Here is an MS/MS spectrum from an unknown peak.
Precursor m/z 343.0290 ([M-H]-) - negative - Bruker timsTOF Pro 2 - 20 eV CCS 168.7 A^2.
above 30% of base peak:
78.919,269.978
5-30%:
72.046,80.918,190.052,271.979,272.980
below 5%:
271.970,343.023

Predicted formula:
C13H17BrN2O4
Compound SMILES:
CNC(=O)CC1(O)CCCN(C(=O)c2coc(Br)c2)C1
